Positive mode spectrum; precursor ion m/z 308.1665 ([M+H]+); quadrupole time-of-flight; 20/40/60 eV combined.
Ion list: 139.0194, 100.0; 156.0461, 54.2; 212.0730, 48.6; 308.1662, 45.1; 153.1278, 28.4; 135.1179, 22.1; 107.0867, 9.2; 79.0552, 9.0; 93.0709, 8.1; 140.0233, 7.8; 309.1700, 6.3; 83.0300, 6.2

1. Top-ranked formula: C17H22FNO3
2. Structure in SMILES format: O=C(NC1CCOC2(CCCCC2)C1)c1ccc(O)cc1F
3. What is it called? 2-fluoro-4-hydroxy-N-{1-oxaspiro[5.5]undecan-4-yl}benzamide
